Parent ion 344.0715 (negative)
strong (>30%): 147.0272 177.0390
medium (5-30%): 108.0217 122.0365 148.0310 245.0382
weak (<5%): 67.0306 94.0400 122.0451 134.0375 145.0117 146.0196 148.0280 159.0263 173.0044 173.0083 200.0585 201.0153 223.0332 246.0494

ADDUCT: [M-H]-
FORMULA: C16H15N3O4S
FRAGMENTS: 177.0390 C10H9OS-, 147.0272 C9H7S-, 122.0365 C5H4N3O-
SMILES: COCc1c(C(=O)Nc2ccn(CC(=O)O)n2)sc2ccccc12
NAME: 2-{3-[3-(methoxymethyl)-1-benzothiophene-2-amido]-1H-pyrazol-1-yl}acetic acid
INSTRUMENT: Bruker timsTOF Pro 2
COLLISION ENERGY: 40 eV
CCS: 189.4
